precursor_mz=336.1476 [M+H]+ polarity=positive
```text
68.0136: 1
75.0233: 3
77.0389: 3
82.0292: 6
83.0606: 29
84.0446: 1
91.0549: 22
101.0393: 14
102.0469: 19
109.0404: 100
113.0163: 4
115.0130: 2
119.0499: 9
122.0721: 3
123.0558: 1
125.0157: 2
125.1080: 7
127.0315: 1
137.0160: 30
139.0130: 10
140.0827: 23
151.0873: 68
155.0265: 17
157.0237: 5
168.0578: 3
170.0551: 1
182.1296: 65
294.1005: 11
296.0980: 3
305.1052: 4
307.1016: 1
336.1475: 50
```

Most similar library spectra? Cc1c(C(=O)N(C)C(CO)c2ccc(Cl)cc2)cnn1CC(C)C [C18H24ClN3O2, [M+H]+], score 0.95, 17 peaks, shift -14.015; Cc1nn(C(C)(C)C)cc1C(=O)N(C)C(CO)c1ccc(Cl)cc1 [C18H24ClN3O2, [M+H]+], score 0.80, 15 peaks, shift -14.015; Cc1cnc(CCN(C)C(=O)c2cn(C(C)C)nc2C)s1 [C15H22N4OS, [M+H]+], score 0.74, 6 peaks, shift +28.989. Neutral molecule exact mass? 335.1401. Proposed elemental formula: C17H22ClN3O2. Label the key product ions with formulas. 182.1296 C9H16N3O+; 151.0873 C8H11N2O+; 109.0404 C5H5N2O+. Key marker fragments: 91.0549 = benzyl/tropylium. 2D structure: Cc1nn(C(C)C)cc1C(=O)N(C)C(CO)c1ccc(Cl)cc1. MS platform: Bruker timsTOF Pro 2. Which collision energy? 20/40/60 eV combined. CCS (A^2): 183.9.
